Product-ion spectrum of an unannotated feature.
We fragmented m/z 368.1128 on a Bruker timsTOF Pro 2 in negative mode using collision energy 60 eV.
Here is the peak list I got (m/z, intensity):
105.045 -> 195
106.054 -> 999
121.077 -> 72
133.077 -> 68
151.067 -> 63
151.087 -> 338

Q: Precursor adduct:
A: [M+HCOO]-
Q: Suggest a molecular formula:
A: C14H18ClN5O2
Q: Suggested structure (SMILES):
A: c1(Cl)cn(C)nc1CNC(=O)C1CCCOC1c1cn[nH]c1
